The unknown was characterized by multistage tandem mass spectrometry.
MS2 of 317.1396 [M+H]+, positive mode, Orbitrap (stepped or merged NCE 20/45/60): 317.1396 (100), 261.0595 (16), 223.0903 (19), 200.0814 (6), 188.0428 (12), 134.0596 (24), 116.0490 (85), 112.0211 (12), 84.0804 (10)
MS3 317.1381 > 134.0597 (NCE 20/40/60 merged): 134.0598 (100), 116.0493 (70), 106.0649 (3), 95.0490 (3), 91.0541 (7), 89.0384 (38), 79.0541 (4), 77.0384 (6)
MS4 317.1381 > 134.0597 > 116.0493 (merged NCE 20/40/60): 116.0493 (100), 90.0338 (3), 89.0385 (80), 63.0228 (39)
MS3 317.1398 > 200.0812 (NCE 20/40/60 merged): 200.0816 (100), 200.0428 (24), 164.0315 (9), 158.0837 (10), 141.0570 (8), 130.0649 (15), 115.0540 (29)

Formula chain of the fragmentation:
C19H17N4O+ -(C8H7N)-> C11H10N3O+
Question: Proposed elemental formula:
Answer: C19H16N4O
Question: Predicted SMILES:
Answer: N#Cc1ccccc1Cn1nc(C2CC2)n(-c2ccccc2)c1=O
